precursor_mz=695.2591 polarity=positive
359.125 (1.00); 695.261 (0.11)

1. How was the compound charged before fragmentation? [2M+Na]+
2. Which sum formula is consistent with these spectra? C16H21ClN4O2
3. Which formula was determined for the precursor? C32H42Cl2N8NaO4+
4. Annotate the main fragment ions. 359.125 C16H21ClN4NaO2+
5. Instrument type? Bruker timsTOF Pro 2
6. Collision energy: 20 eV
7. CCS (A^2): 268.9
